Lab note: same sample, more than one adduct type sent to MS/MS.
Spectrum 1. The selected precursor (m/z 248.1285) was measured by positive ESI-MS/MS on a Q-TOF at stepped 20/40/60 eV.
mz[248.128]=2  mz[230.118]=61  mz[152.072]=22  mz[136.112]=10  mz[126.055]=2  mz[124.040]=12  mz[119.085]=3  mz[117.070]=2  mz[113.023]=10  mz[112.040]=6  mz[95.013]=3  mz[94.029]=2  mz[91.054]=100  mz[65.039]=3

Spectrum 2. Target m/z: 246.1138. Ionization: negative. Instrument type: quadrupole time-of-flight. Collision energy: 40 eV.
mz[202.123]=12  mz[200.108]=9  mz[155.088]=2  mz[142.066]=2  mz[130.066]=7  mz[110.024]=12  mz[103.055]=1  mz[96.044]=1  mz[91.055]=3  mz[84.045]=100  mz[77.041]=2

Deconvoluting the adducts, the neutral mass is 247.1212 from 248.1285 as [M+H]+, 247.1211 from 246.1138 as [M-H]-.
{"formula": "C14H17NO3", "fragments": "from the [M+H]+ precursor, 230.118 C14H16NO2+; 152.072 C8H10NO2+; 124.040 C6H6NO2+; 113.023 C5H5O3+; 91.054 C7H7+", "smiles": "O=C(O)C1CC1C(=O)NCCCc1ccccc1"}
